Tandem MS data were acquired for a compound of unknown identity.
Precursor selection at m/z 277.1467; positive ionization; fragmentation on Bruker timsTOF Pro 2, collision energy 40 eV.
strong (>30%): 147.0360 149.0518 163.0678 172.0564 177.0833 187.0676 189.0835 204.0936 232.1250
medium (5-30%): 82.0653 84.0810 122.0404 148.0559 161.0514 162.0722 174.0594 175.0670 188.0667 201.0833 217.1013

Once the [M+H]+ adduct is accounted for, M = 277.1467 - 1.0073 = 276.1394 Da.
formula_candidates=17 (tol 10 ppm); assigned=C14H17FN4O; error=+2.8 ppm; rdbe=8
Taking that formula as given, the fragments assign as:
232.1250 C13H15FN3+, loss of formamide (or NH3 + CO) (CH3NO)
204.0936 C11H11FN3+, loss of C3H7NO
189.0835 C11H10FN2+, loss of C3H8N2O
172.0564 C11H7FN+, loss of C3H11N3O
163.0678 C9H8FN2+, loss of C5H10N2O
149.0518 C8H6FN2+, loss of C6H12N2O
147.0360 C8H4FN2+, loss of C6H14N2O
Verdict: N#Cc1c(F)cccc1N1CCCN(CC(N)=O)CC1 (formula C14H17FN4O).
